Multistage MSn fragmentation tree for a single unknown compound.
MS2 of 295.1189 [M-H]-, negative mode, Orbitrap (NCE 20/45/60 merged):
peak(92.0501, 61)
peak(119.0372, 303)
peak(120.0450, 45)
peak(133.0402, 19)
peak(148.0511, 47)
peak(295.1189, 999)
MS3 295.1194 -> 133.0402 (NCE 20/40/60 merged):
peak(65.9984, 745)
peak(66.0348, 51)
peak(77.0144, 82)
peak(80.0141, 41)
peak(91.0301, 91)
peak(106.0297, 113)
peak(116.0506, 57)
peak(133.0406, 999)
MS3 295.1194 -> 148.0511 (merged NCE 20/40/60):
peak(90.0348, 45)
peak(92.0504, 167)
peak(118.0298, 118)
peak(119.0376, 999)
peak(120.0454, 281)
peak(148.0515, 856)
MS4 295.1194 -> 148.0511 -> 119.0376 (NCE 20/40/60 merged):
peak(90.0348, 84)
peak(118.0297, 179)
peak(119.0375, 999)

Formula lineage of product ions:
C16H15N4O2- -(C9H10N2O)-> C7H5N2O-
C16H15N4O2- -(C9H9NO)-> C7H6N3O- -(HN2)-> C7H5NO-
1. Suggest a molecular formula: C16H16N4O2
2. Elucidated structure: c12cc(N=Nc3cc(C)c(O)cc3N)ccc1NC(=O)CC2
